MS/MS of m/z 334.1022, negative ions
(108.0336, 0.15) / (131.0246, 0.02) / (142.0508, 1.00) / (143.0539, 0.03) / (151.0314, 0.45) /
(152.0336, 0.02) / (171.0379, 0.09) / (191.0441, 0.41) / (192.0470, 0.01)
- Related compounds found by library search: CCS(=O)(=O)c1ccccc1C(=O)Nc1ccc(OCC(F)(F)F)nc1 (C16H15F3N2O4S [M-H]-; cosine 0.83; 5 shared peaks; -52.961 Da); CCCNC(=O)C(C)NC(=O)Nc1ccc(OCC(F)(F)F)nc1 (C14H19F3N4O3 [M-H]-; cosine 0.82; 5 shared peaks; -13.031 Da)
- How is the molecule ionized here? [M-H]-
- Candidate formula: C13H16F3N3O4
- Assign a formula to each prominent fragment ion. 191.0441 C7H6F3N2O-; 171.0379 C7H5F2N2O-; 151.0314 C7H4FN2O-; 142.0508 C6H8NO3-
- Please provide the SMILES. N(C(=O)NC1(CO)CCOC1)c1cccn(CC(F)(F)F)c1=O
- Which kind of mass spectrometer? Bruker timsTOF Pro 2
- CE: stepped 20/40/60 eV
- CCS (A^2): 175.7
